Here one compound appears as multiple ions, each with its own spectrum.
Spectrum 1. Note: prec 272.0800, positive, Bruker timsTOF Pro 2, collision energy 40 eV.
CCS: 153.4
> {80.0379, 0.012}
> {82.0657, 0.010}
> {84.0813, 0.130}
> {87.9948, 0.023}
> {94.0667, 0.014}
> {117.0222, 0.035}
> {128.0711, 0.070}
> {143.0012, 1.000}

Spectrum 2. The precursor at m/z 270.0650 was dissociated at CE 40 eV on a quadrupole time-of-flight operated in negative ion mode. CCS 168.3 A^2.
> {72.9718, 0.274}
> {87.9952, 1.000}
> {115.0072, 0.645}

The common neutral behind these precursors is 271.0727 from 272.0800 as [M+H]+; 271.0723 from 270.0650 as [M-H]-.
Chemical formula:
C11H14ClN3O3
Main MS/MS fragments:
from the [M-H]- precursor, 115.0072 C4H4ClN2-
Identify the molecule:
1-(4-chloro-1-methyl-1H-pyrazole-5-carbonyl)piperidine-3-carboxylic acid
SMILES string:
Cn1ncc(Cl)c1C(=O)N1CCCC(C(=O)O)C1
